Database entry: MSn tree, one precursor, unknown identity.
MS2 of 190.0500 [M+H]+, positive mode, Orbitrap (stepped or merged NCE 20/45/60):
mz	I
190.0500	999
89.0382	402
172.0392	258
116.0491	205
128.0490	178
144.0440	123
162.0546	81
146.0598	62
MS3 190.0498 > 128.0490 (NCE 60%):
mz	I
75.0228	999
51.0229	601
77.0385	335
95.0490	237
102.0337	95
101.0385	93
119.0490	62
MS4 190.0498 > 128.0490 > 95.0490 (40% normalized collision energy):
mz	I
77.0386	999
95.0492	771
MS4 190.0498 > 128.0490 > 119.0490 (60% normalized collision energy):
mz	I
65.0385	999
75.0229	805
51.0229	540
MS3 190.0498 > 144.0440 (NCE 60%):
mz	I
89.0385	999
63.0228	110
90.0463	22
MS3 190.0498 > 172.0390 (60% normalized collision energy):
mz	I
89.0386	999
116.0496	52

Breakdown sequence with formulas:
C10H8NO3+ -(CH2O3)-> C9H6N+
C10H8NO3+ -(CH2O2)-> C9H6NO+
C10H8NO3+ -(H2O)-> C10H6NO2+
1. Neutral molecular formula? C10H7NO3
2. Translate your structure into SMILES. O=C(O)c1c[nH]c(=O)c2ccccc12
